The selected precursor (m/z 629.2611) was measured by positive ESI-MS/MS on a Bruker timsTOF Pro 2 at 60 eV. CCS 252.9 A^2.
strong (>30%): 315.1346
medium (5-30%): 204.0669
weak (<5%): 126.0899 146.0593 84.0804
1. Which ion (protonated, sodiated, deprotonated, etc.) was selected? [2M+H]+
2. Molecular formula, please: C17H18N2O4
3. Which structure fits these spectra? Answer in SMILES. O=C(O)C1CCCCN1C(=O)Cn1ccc(=O)c2ccccc21
